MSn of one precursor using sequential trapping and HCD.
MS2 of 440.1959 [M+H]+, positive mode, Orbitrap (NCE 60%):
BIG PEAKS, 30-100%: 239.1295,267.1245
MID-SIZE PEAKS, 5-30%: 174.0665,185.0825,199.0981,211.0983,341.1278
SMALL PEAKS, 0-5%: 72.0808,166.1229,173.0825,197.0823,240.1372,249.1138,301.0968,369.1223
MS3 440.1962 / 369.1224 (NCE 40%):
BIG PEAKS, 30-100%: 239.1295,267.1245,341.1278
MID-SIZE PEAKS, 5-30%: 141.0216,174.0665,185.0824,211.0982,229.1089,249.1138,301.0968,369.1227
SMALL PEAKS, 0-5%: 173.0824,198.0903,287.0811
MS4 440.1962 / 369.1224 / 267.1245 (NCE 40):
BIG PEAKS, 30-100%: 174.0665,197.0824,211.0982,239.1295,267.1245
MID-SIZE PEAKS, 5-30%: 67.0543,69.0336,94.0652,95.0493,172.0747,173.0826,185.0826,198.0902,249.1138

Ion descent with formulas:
C22H27ClN7O+, minus C4H9N gives C18H18ClN6O+, minus C3H3ClN2 gives C15H15N4O+
FORMULA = C22H26ClN7O
SMILES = O=C(C1CCCN(c2ccc3[nH]c(C4(n5cc(Cl)cn5)CC4)nc3n2)C1)N1CCCC1
